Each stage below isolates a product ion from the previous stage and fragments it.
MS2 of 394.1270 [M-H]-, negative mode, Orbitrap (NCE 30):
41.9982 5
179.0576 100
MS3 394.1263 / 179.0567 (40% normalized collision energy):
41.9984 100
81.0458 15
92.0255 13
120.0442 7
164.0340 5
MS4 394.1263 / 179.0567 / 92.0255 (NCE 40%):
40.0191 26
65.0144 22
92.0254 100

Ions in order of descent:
C18H16N7O4-, minus C11H9N3O2 gives C7H7N4O2-, minus C3H5NO2 gives C4H2N3-
{"formula": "C18H17N7O4", "smiles": "Cn1ccnc1C1(CNC(=O)c2ccc(-n3cc[nH]c3=O)cc2)NC(=O)NC1=O"}
